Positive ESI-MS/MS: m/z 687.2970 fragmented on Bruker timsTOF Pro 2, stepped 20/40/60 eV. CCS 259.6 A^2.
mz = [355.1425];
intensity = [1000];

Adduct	[2M+Na]+
Formula	C18H21FN2O3
